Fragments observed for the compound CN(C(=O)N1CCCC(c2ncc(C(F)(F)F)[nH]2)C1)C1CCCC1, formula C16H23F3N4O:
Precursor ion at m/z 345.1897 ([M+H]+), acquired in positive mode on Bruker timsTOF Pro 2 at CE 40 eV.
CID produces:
INTENSE (30-100%):
126.0924; 203.0802; 246.0858
MODERATE (5-30%):
100.1127; 183.0741; 220.1063; 229.0595
FAINT (0-5%):
191.0802
CCS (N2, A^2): 177.6
